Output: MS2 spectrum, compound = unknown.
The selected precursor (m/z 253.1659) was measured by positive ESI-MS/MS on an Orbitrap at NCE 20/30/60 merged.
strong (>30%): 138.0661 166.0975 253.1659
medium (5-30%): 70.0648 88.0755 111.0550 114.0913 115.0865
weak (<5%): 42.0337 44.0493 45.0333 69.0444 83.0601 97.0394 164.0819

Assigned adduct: [M+H]+. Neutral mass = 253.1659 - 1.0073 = 252.1586 Da.
Q: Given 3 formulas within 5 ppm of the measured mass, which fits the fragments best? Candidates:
C12H20N4O2 0.0 ppm, 100%
C7H21ClN8 +3.4 ppm, 77%
C9H21FN4O3 -4.5 ppm, 17%
No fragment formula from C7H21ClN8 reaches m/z 111.0550, yet C12H20N4O2 explains it as C5H7N2O+.
Record: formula C12H20N4O2; mass accuracy 0.0 ppm; RDBE 5; chosen by fragment support.
Sub-formulas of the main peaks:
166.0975 C8H12N3O+, loss of C4H9NO
138.0661 C6H8N3O+, loss of C6H13NO
115.0865 C5H11N2O+, loss of C7H10N2O
114.0913 C6H12NO+, loss of C6H9N3O
111.0550 C5H7N2O+, loss of C7H14N2O
88.0755 C4H10NO+, loss of C8H11N3O
70.0648 C4H8N+, loss of C8H13N3O2
Note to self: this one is C1CN(CCO)CCN1c1nccn(CC)c1=O, C12H20N4O2.
